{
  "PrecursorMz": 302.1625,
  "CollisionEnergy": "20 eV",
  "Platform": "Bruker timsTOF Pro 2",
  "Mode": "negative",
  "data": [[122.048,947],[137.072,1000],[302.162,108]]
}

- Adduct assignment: [M-H]-
- Neutral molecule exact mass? 303.1695
- What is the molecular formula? C15H21N5O2
- Top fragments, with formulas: 137.072 C7H9N2O-
- 2D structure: Cc1c(CNC(=O)Nc2ccc(OC)nc2C)c(C)nn1C
